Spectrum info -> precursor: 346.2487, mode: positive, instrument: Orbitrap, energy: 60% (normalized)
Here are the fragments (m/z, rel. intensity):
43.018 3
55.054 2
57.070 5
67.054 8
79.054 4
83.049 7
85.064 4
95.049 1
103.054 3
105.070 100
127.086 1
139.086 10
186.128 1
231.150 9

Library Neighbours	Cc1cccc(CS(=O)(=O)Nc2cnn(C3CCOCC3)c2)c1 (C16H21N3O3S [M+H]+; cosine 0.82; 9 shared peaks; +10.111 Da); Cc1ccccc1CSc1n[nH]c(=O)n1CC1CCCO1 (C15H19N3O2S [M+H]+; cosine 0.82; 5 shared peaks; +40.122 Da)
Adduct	[M+H]+
Candidate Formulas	C10H29F2N9O2 (+0.6 ppm), C20H31N3O2 (-0.6 ppm), C15H32ClN7 (+1.9 ppm), C13H31N9S (-2.6 ppm), C17H32FN3O3 (-3.9 ppm); 7 CHNOPSFCl formulas within 5 ppm
Formula	C20H31N3O2
Fragments	231.150 C14H19N2O+; 139.086 C7H11N2O+; 105.070 C8H9+; 85.064 C5H9O+; 83.049 C5H7O+; 79.054 C6H7+; 67.054 C5H7+; 57.070 C4H9+
Smiles	CN(C(=O)NCC1CCN(CCc2ccccc2)C1)C1CCOCC1
